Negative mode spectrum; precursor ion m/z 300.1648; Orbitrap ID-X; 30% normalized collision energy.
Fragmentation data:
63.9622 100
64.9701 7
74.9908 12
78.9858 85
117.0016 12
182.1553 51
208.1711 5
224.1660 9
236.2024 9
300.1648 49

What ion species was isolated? [M-H]-
What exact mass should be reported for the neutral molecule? 301.1712
Proposed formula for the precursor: C15H26NO3S-
Label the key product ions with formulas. 182.1553 C11H20NO-; 78.9858 CH3O2S-; 63.9622 O2S-
Annotate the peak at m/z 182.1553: C11H20NO-
Name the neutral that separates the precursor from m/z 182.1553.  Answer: C4H6O2S
Q: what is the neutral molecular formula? C15H27NO3S
How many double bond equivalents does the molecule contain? 3
Which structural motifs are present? amide
Predicted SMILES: CCCCC1CCC(C(=O)NC2CCS(=O)(=O)C2)CC1
